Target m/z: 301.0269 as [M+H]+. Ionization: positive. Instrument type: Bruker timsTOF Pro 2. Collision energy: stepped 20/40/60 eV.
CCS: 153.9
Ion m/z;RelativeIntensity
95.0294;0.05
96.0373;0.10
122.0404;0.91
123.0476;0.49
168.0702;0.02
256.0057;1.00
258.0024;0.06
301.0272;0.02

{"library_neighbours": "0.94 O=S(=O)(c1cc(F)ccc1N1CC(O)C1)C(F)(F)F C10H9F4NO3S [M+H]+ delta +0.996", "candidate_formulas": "C9H8F4N2O3S (+1.5 ppm), C14H11ClF2OS (+3.0 ppm), C11H10Cl2N4O2 (+5.1 ppm); 75 CHNOPSFCl formulas within 10 ppm", "formula": "C9H8F4N2O3S", "fragments": "256.0057 C8H6F4NO2S+; 123.0476 C7H6FN+; 122.0404 C7H5FN+; 96.0373 C6H5F+; 95.0294 C6H4F+", "smiles": "C(N)(=O)CNc1ccc(F)cc1S(=O)(=O)C(F)(F)F"}
